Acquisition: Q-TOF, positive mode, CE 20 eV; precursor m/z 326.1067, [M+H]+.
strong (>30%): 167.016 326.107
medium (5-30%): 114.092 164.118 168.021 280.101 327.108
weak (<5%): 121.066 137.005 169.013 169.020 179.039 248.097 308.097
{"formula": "C15H19NO5S", "smiles": "O=C(NC(C(=O)O)C1CCCOC1)c1cc2c(s1)CCOC2"}
